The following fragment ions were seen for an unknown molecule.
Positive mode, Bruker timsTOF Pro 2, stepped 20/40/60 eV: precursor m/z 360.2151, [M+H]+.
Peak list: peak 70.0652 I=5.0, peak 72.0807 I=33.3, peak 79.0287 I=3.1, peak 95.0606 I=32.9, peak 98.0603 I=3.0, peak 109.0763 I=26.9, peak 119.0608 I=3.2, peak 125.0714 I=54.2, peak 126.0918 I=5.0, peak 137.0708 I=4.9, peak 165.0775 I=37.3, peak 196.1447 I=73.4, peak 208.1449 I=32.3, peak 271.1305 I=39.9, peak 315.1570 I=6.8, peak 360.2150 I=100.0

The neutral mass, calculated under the [M+H]+ assumption, is 360.2151 - 1.0073 = 359.2078 Da.
Against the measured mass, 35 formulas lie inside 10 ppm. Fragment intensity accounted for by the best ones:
C17H25N7O2 +2.4 ppm, 99%
C17H33N3OS2 +3.7 ppm, 98%
C16H29N3O6 +6.1 ppm, 88%
Fragment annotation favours C17H25N7O2, with a +2.4 ppm error and RDBE of 9.
Diagnostic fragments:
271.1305 C13H15N6O+, loss of C4H11NO
196.1447 C10H18N3O+, loss of C7H8N4O
165.0775 C7H9N4O+, loss of C10H17N3O
125.0714 C6H9N2O+, loss of C11H17N5O
72.0807 C4H10N+, loss of C13H16N6O2
Answer: C17H25N7O2, CCN1CCOC(CNc2ccc(C(=O)NC)nn2)C1c1cnn(C)c1
